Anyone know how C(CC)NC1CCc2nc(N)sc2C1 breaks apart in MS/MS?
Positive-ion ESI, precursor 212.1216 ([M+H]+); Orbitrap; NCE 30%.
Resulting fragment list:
94.0650 (46) 111.0261 (72) 126.0370 (25)(C6H8NS+) 153.0479 (1000)(C7H9N2S+)
